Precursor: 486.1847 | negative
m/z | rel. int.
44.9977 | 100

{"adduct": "[M+HCOO]-", "candidate_formulas": "C24H25F2N3O3 (+0.2 ppm), C21H29ClF5NO (+1.6 ppm), C16H29F2N5O5S (+1.7 ppm), C13H28ClF4N7O3 (-3.0 ppm), C17H31NO12 (+4.2 ppm); 77 CHNOPSFCl formulas within 5 ppm", "formula": "C24H25F2N3O3", "smiles": "Cc1cc(-c2noc(CCC(=O)N3CCCC3CC(O)c3ccc(F)cc3)n2)ccc1F", "instrument": "Orbitrap ID-X", "collision_energy": "60% (normalized)"}
